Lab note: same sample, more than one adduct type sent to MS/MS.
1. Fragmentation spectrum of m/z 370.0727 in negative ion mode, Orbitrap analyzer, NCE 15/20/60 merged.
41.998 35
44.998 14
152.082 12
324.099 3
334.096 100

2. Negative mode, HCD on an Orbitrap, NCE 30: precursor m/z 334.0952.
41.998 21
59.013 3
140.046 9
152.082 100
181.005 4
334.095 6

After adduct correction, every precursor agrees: 335.1033 from 370.0727 as [M+Cl]-; 335.1025 from 334.0952 as [M-H]-.
Question: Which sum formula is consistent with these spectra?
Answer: C16H18ClN3O3
Question: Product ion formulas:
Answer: from the [M+Cl]- precursor, 334.096 C16H17ClN3O3-, 152.082 C7H10N3O-, 44.998 CHO2-, 41.998 CNO-
Question: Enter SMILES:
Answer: Cc1nn(C)c(C)c1C(=O)NC(CC(=O)O)c1cccc(Cl)c1
Question: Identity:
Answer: 3-(3-chlorophenyl)-3-[(1,3,5-trimethyl-1H-pyrazol-4-yl)formamido]propanoic acid
